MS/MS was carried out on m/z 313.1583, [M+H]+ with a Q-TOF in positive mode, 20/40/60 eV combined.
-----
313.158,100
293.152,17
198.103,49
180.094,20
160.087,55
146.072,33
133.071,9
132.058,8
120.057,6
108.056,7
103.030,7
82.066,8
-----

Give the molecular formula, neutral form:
C16H17FN6
Write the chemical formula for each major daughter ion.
293.152 C16H17N6+; 198.103 C12H12N3+; 180.094 C9H11FN3+; 160.087 C9H10N3+; 146.072 C8H8N3+
Putative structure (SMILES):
CN(CC1CC(F)CN1c1ccncn1)c1ccc(C#N)cn1
